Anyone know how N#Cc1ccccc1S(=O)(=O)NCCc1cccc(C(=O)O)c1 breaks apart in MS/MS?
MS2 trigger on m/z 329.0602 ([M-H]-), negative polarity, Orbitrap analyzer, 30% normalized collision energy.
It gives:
strong (>30%): 117.0453 118.0293 135.0445 [C8H7O2-] 181.0070 [C7H5N2O2S-] 184.0430 [C8H10NO2S-] 221.1077 329.0595 [C16H13N2O4S-]
medium (5-30%): 91.0547 [C7H7-] 92.0500 116.0500 [C8H6N-] 117.0215 162.0554 [C9H8NO2-] 165.9960 [C7H4NO2S-] 192.0811 237.1025 285.0695 [C15H13N2O2S-]
